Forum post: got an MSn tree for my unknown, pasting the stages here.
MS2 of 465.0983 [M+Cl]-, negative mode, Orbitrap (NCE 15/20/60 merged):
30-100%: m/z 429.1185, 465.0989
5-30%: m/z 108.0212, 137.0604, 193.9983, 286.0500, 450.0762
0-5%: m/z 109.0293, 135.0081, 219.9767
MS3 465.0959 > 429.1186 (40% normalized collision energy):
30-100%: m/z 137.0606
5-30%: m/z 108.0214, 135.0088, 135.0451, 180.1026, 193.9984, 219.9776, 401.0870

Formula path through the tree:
C20H22Cl2F3N2O3- -(ClH)-> C20H21ClF3N2O3-
{"formula": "C20H22ClF3N2O3", "smiles": "CCOc1cccc(OCCN(C)C)c1C(=O)Nc1ccc(Cl)c(C(F)(F)F)c1"}
